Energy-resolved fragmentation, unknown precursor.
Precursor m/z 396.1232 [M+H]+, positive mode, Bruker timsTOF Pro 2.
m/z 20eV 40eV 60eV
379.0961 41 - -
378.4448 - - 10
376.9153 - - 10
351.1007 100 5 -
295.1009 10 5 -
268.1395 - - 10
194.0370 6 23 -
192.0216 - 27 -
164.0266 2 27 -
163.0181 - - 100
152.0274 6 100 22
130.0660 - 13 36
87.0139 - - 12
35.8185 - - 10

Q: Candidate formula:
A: C20H18ClN5O2
Q: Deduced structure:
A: Cc1c(C(=O)N2Cc3ccccc3CC2C(N)=O)nnn1-c1ccccc1Cl
